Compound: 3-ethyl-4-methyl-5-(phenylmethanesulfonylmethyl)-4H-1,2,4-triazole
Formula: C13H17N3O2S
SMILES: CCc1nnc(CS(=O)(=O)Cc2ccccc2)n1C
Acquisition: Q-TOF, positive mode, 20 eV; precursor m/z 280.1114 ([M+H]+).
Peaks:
m/z 125.095 | 100; 280.112 | 35 <C13H18N3O2S+>; 216.150 | 21; 124.088 | 11 <C6H10N3+>; 215.142 | 5; 214.134 | 4; 91.055 | 3 <C7H7+>
